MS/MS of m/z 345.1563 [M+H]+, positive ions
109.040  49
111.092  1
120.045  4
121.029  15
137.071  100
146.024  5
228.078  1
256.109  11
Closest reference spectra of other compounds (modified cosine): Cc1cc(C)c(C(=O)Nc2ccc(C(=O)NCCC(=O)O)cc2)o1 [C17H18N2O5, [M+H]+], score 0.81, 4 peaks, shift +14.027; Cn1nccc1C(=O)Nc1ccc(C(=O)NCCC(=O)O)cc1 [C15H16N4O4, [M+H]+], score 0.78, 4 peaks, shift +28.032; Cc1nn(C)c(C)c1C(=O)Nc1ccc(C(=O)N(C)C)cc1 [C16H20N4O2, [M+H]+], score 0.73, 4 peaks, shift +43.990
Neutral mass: 344.1485
Give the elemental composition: C17H20N4O4
Compound: 2-{[4-(1-ethyl-3-methyl-1H-pyrazole-5-amido)phenyl]formamido}propanoic acid
Molecular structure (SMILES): CCn1nc(C)cc1C(=O)Nc1ccc(C(=O)NC(C)C(=O)O)cc1
MS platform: Bruker timsTOF Pro 2
CE: 40 eV
Collision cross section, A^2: 196.8
